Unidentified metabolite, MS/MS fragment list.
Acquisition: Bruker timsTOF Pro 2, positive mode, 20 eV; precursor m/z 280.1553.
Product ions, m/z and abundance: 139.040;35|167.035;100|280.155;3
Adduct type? [M+H]+. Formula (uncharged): C15H21NO4. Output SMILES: Cc1cc(=O)c(OCC(=O)N2CC(C)CC(C)C2)co1.
